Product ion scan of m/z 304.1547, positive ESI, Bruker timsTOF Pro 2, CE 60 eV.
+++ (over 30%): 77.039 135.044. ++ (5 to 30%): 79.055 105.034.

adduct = [M+H]+
formula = C17H21NO4
smiles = O=C(Cc1ccc2c(c1)OCO2)N(CC1CCOC1)C1CC1
